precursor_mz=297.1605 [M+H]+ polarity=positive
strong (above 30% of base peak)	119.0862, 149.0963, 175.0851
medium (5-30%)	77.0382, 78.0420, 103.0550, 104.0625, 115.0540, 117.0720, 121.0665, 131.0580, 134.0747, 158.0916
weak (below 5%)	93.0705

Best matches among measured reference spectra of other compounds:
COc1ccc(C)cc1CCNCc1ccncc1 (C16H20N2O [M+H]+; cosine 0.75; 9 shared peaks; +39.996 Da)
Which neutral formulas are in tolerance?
C13H23F3N2S (-0.6 ppm), C18H20N2O2 (+2.5 ppm), C13H21ClN6 (+5.4 ppm); 24 CHNOPSFCl formulas within 10 ppm
Give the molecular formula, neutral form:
C18H20N2O2
Fragment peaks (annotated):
149.0963 C10H13O+; 119.0862 C9H11+; 117.0720 C9H9+
Product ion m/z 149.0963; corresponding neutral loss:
C8H8N2O
What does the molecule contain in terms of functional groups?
lactam, methoxy, aniline nitrogen, benzene ring
Molecular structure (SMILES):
C(C)(Nc1ccc2c(c1)C(=O)NC2)c1cc(C)ccc1OC
Instrument:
Bruker timsTOF Pro 2
CE:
40 eV
Collision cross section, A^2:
171.9
